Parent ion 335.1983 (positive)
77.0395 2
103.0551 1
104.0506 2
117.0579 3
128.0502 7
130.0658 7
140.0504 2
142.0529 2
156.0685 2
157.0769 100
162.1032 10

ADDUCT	[M+H]+
FORMULA	C19H22N6
PRECURSOR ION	C19H23N6+
FRAGMENTS	162.1032 C9H12N3+, 157.0769 C10H9N2+, 128.0502 C9H6N+
SMILES	c1ccc(-n2cc(CNCC3CCCN3c3cccnn3)cn2)cc1
INSTRUMENT	Bruker timsTOF Pro 2
COLLISION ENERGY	40 eV
CCS	180.1
